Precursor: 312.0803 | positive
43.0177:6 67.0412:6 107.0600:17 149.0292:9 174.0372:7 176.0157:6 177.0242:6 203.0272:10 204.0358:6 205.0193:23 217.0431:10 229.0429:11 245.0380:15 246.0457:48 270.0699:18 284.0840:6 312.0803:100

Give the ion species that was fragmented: [M+H]+
Possible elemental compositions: C16H13N3O2S (+0.6 ppm), C11H16F2NO5P (-1.3 ppm), C8H17N5O4S2 (+2.7 ppm), C10H16Cl2FN5O (+4.6 ppm); 30 CHNOPSFCl formulas within 5 ppm
What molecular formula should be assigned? C16H13N3O2S
Composition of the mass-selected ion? C16H14N3O2S+
Compound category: Organoheterocyclic compounds > Thienopyrimidines
Structure, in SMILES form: Cc1ccc(-c2csc3nc(C)n(-n4cccc4)c(=O)c23)o1
Instrument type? Orbitrap ID-X
Collision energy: NCE 20/30/60 merged
